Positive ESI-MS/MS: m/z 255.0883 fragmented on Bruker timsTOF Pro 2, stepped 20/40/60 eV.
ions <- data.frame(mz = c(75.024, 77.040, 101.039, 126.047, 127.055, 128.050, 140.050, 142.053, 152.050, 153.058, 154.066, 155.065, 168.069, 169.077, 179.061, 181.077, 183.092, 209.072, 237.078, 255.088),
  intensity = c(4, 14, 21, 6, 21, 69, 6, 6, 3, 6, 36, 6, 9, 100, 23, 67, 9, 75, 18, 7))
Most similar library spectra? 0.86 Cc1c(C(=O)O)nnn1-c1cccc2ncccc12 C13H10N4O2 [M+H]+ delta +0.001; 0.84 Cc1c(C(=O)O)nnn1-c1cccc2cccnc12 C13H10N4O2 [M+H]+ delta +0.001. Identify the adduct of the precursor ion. [M+H]+. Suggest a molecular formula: C13H10N4O2. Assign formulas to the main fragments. 237.078 C13H9N4O+, 128.050 C9H6N+, 77.040 C6H5+. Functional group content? carboxylic acid; benzene ring; pyridine. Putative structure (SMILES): Cc1c(C(=O)O)nnn1-c1ccc2ncccc2c1.
